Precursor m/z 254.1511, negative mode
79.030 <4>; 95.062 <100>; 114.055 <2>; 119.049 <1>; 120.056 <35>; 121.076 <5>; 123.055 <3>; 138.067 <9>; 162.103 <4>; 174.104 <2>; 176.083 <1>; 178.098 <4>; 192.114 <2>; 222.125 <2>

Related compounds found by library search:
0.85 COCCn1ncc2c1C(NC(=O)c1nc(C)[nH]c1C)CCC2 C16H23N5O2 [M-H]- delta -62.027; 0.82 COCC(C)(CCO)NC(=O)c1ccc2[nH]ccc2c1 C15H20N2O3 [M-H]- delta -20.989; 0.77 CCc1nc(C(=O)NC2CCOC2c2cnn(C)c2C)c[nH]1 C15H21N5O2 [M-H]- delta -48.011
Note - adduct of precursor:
[M-H]-
Formula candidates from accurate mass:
C12H21N3O3 (+0.3 ppm), C10H23F2N3S (+1.2 ppm), C7H22ClN7O (+3.7 ppm); 7 CHNOPSFCl formulas within 10 ppm
Give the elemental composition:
C12H21N3O3
Label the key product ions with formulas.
162.103 C9H12N3-; 138.067 C6H8N3O-; 120.056 C6H6N3-; 95.062 C5H7N2-; 79.030 C4H3N2-
Calculate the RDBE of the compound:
4
Structure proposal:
Cc1c(C(=O)NC(C)(CCO)COC)n[nH]c1C
Instrument:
Bruker timsTOF Pro 2
Collision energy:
40 eV
Collision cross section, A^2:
163.9
